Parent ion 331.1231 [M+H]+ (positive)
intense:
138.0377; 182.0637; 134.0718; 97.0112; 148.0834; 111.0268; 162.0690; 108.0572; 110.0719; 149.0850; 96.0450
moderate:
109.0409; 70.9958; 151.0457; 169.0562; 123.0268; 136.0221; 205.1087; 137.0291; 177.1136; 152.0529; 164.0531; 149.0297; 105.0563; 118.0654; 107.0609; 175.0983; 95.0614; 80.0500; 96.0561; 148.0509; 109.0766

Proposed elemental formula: C16H18N4O2S. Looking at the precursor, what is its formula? C16H19N4O2S+. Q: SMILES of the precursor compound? Cn1cc(-c2cc(CN3CCOC(c4cccs4)C3)on2)cn1. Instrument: Bruker timsTOF Pro 2. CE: 40 eV. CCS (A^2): 186.4.
